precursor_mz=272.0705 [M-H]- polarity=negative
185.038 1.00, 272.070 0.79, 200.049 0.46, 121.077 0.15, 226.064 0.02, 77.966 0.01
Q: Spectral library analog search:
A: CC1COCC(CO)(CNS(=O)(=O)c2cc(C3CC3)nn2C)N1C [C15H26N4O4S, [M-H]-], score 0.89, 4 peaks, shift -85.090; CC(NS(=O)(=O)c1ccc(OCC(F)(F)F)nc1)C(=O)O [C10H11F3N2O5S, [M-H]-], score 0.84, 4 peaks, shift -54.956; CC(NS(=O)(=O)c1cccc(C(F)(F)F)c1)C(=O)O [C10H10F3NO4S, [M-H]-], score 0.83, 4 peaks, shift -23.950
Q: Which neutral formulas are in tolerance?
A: C8H17FNO6P (+0.1 ppm), C11H8FN7O (+1.2 ppm), C10H15N3O4S (-2.0 ppm), C8H9F2N7O2 (-2.9 ppm); 35 CHNOPSFCl formulas within 10 ppm
Q: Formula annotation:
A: C10H15N3O4S
Q: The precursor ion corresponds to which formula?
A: C10H14N3O4S-
Q: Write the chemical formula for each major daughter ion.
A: 200.049 C7H10N3O2S-, 185.038 C7H9N2O2S-, 121.077 C7H9N2-
Q: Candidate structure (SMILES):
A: CC(NS(=O)(=O)c1cnn(CC2CC2)c1)C(=O)O
Q: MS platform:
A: Bruker timsTOF Pro 2
Q: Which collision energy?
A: 20 eV
Q: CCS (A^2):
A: 156.9
